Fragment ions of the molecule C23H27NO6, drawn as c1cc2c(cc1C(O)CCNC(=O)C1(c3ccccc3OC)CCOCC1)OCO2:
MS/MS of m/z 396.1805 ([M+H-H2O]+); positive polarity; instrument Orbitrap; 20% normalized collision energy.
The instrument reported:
ABUNDANT: 191.106 [C12H15O2+] 161.060 [C10H9O2+]
LESS ABUNDANT: 396.180 [C23H26NO5+] 248.128 [C14H18NO3+] 173.096 [C12H13O+] 131.049 [C9H7O+]
LOW ABUNDANCE: 147.080 [C10H11O+]
